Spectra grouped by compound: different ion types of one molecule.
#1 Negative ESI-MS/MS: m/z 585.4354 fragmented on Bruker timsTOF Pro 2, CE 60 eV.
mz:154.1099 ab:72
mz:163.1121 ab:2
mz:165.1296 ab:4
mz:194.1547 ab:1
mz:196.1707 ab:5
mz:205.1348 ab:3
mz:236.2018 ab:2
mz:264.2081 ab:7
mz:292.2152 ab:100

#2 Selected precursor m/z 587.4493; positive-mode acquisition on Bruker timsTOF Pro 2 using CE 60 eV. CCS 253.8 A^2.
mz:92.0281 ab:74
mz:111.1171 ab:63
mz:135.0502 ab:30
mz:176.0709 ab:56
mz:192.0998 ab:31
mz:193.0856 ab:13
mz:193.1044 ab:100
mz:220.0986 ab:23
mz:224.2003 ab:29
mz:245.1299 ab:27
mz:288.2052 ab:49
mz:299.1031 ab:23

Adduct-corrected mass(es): 293.2213 from 585.4354 as [2M-H]-, 293.2210 from 587.4493 as [2M+H]+.
- MolecularFormula: C15H27N5O
- Major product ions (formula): from the [2M+H]+ precursor, 224.2003 C14H26NO+; 111.1171 C8H15+
- SMILES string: CC(C)N(CCc1nn[nH]n1)C(=O)C1CCCCCCC1
- Annotated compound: N-(propan-2-yl)-N-[2-(2H-1,2,3,4-tetrazol-5-yl)ethyl]cyclooctanecarboxamide
